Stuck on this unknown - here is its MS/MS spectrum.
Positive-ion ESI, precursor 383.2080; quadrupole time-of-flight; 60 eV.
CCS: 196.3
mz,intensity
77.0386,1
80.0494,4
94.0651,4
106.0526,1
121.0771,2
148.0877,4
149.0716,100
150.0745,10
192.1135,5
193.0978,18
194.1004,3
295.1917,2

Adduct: [M+H]+
Precursor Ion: C21H27N4O3+
Fragments: 193.0978 C10H13N2O2+, 192.1135 C10H14N3O+, 149.0716 C8H9N2O+
Formula: C21H26N4O3
Rdbe: 11
Smiles: c1(N2CCN(C(=O)c3nn(C)c4c3CC(C)OC4C)CC2=O)ccc(C)cc1
Name: rac-1-(4-methylphenyl)-4-[(5R,7S)-1,5,7-trimethyl-1H,4H,5H,7H-pyrano[3,4-c]pyrazole-3-carbonyl]piperazin-2-one
